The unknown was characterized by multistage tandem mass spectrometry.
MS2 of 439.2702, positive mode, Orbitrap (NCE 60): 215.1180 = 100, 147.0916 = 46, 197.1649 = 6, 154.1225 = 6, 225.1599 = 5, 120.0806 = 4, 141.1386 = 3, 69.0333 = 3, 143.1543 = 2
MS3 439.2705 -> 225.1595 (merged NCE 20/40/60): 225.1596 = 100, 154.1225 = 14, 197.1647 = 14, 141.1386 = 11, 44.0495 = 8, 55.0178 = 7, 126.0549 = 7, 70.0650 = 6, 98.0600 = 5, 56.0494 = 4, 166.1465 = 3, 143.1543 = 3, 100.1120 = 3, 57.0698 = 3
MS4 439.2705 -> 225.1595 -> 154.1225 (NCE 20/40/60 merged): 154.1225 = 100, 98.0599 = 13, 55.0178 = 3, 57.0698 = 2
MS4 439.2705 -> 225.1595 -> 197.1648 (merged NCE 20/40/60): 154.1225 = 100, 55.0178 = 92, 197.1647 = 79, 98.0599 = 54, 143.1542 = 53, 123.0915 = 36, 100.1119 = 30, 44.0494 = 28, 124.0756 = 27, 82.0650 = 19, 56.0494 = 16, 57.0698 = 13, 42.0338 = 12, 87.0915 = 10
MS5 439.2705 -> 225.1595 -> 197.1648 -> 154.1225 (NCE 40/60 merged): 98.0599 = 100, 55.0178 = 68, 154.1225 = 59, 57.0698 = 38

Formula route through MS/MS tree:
C25H35N4O3+ -(C13H14N2O)-> C12H21N2O2+ -(C3H5NO)-> C9H16NO+
C25H35N4O3+ -(C13H14N2O)-> C12H21N2O2+ -(CO)-> C11H21N2O+ -(C2H5N)-> C9H16NO+
Ionized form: [M+H]+
Q: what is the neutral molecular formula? C25H34N4O3
Can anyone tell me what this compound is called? 4-(4-BUTYLPIPERAZINE-1-CARBONYL)-1-(1-CYCLOPROPANECARBONYL-2,3-DIHYDRO-1H-INDOL-5-YL)PYRROLIDIN-2-ONE
Suggested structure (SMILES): CCCCN1CCN(C(=O)C2CC(=O)N(c3ccc4c(c3)CCN4C(=O)C3CC3)C2)CC1
